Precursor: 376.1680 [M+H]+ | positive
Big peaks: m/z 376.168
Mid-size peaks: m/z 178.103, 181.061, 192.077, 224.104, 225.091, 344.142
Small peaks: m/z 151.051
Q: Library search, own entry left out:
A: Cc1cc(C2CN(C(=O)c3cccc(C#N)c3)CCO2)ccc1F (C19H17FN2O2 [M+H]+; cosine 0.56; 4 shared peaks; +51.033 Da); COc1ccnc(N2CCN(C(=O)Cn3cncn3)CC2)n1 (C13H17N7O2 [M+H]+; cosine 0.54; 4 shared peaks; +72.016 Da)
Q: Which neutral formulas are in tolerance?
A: C14H26ClN7OS (-0.2 ppm), C19H25N3O3S (-2.5 ppm), C19H22FN3O4 (+3.4 ppm), C14H31ClNO6P (+7.9 ppm); 86 CHNOPSFCl formulas within 10 ppm
Q: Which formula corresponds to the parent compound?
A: C19H22FN3O4
Q: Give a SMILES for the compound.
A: COCCn1nc(C(=O)N2CCOC(c3cccc(F)c3)C2C)ccc1=O
Q: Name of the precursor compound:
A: rac-6-[(2R,3R)-2-(3-fluorophenyl)-3-methylmorpholine-4-carbonyl]-2-(2-methoxyethyl)-2,3-dihydropyridazin-3-one
Q: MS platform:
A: Bruker timsTOF Pro 2
Q: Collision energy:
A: 20 eV
Q: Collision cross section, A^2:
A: 185.7
